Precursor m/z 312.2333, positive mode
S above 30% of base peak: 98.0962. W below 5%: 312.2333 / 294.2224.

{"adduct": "[M+H]+", "neutral_mass": "311.2249", "formula": "C21H29NO", "fragments": "98.0962 C6H12N+", "class": "Amines", "smiles": "C1CCCN(CCC(O)(c2ccccc2)C2CC3C=CC2C3)C1", "name": "biperiden", "instrument": "Orbitrap ID-X", "collision_energy": "30% (normalized)"}
